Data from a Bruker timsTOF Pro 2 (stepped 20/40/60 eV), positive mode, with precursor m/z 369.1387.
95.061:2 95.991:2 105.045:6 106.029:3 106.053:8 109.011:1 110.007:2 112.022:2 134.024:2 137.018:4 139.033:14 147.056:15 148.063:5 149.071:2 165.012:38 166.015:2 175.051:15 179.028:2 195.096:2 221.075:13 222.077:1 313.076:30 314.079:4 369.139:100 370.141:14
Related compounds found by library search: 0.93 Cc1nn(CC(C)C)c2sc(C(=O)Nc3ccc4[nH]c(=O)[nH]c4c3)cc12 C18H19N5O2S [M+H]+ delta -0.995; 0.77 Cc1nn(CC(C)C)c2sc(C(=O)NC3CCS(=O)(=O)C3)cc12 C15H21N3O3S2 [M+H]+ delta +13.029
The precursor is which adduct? [M+H]+
What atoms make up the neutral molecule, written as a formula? C19H20N4O2S
Peak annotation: 313.076 C15H13N4O2S+, 221.075 C11H13N2OS+, 175.051 C9H7N2O2+, 165.012 C7H5N2OS+, 147.056 C8H7N2O+, 139.033 C6H7N2S+, 106.053 C6H6N2+, 105.045 C6H5N2+
Molecular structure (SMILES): Cc1nc2cc(NC(=O)c3cc4c(C)nn(CC(C)C)c4s3)ccc2o1
